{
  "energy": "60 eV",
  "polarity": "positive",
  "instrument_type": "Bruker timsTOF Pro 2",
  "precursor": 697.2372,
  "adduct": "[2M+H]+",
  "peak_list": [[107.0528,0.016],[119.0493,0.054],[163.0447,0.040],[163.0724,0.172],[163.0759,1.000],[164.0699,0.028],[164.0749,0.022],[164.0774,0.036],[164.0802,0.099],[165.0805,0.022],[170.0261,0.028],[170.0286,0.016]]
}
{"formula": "C17H20N2O4S", "smiles": "Cc1csc(=O)n1CCC(=O)NC(C)c1ccc2c(c1)OCCO2"}
